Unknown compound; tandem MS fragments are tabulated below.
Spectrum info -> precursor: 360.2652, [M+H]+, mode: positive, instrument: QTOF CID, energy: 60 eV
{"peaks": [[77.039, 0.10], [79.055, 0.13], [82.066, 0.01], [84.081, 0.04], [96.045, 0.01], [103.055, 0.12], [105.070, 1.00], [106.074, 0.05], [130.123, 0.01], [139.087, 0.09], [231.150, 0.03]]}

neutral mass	359.2573
precursor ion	C21H34N3O2+
fragments	231.150 C14H19N2O+; 139.087 C7H11N2O+; 105.070 C8H9+; 103.055 C8H7+; 84.081 C5H10N+; 79.055 C6H7+; 77.039 C6H5+
diagnostic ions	77.039 = phenyl
formula	C21H33N3O2
rdbe	7
groups	tertiary amine, urea, benzene ring, pyrrolidine
smiles	CCOCC1CCN(C(=O)NCC2CCN(CCc3ccccc3)C2)C1
name	3-(ethoxymethyl)-N-{[1-(2-phenylethyl)pyrrolidin-3-yl]methyl}pyrrolidine-1-carboxamide
